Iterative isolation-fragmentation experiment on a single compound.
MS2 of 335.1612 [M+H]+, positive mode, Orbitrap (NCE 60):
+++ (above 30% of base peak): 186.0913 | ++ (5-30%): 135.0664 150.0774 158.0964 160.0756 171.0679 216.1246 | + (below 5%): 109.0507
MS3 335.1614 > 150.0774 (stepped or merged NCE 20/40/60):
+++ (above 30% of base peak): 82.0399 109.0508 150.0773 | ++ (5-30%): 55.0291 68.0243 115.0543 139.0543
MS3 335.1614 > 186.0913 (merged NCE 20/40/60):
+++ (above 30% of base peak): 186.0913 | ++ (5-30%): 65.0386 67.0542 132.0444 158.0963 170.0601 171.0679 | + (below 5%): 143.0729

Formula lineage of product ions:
C18H19N6O+ -(C12H11NO)-> C6H8N5+
C18H19N6O+ -(C6H7N5)-> C12H12NO+
FORMULA: C18H18N6O
SMILES: c12ccccc1oc(C1CCCN(c3nccn4c(C)nnc34)C1)n2
